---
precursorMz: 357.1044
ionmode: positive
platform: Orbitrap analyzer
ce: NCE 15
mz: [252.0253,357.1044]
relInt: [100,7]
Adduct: [M+H]+
Candidate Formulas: C14H20N4O3S2 (-1.6 ppm), C20H18FO3P (-1.8 ppm), C12H14F2N8OS (-2.3 ppm); 57 CHNOPSFCl formulas within 5 ppm
Formula: C14H20N4O3S2
Precursor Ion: C14H21N4O3S2+
Rdbe: 7
Smiles: Cc1sc2nc(SCC(=O)NCCOCCO)nc(N)c2c1C
